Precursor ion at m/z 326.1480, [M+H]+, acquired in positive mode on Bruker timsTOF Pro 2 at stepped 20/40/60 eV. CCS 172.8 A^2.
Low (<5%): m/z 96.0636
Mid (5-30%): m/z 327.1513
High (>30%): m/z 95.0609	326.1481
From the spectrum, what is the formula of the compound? C16H18F3N3O
Assign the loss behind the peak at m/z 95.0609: C11H12F3NO
SMILES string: Cn1ccc(CN2CC(O)CC2c2ccc(C(F)(F)F)cc2)n1
